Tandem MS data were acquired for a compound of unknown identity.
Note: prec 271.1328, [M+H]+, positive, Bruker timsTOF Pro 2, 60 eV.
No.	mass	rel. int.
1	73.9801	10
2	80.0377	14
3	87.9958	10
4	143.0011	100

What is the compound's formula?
C12H19ClN4O
SMILES:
Cn1cc(Cl)c(C(=O)N2CCC(CCN)CC2)n1
Q: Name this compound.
2-[1-(4-chloro-1-methyl-1H-pyrazole-3-carbonyl)piperidin-4-yl]ethan-1-amine
